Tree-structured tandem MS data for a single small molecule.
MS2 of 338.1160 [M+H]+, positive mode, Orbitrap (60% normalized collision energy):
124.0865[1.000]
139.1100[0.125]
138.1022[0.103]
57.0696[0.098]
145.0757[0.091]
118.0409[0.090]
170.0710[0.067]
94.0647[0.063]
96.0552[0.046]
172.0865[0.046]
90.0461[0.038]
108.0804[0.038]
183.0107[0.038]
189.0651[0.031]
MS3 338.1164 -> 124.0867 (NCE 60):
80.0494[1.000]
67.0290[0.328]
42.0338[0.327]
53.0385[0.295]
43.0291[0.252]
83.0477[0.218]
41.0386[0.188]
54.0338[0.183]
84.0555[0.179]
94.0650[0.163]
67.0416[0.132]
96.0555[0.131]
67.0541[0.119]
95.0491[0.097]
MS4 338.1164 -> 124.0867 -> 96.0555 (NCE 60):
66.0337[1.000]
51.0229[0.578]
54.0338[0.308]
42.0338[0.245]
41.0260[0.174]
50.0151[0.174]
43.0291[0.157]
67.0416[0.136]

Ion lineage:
C15H20N3O4S+ -(C9H10O4S)-> C6H10N3+ -(C2H4)-> C4H6N3+
1. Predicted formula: C15H19N3O4S
2. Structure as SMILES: Cc1ccc(S(=O)(=O)Nc2cc(C(C)(C)C)[nH]n2)cc1C(=O)O
3. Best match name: 5-[(3-tert-butyl-1H-pyrazol-5-yl)sulfamoyl]-2-methylbenzoic acid
